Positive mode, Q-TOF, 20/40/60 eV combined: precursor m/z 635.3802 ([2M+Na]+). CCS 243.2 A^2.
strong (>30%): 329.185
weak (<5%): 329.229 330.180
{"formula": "C17H26N2O3"}
